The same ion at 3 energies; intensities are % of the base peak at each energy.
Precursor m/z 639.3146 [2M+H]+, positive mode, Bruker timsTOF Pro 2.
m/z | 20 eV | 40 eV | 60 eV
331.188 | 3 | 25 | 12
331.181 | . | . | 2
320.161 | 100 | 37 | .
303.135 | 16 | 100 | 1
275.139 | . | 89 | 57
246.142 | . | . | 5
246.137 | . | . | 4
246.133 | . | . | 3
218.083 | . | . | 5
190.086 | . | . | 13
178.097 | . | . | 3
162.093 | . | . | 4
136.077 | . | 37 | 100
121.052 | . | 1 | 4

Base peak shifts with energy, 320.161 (C16H22N3O4+) first, then 136.077 (C8H10NO+) at the top of the ramp.
{"fragments": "320.161 C16H22N3O4+; 303.135 C16H19N2O4+; 275.139 C15H19N2O3+; 190.086 C11H12NO2+; 136.077 C8H10NO+", "formula": "C16H21N3O4", "smiles": "COc1ccccc1N1CC(C(=O)NC(C)(C)C(N)=O)CC1=O"}
